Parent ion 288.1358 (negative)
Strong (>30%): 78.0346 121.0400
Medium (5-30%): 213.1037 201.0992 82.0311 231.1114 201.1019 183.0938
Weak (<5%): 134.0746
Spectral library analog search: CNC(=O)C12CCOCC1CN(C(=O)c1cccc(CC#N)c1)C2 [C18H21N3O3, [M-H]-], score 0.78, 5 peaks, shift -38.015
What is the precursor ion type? [M-H]-
Neutral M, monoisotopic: 289.1426
Formula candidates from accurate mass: C15H19N3O3 (+1.5 ppm), C8H16FN9O2 (+6.8 ppm), C13H16FN7 (-7.1 ppm), C15H19F4N (-7.9 ppm); 19 CHNOPSFCl formulas within 10 ppm
Predicted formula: C15H19N3O3
Q: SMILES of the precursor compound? CNC(=O)C12CCOCC1CN(C(=O)c1ccncc1)C2
Instrument: Bruker timsTOF Pro 2
Which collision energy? 40 eV
Collision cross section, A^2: 170.5
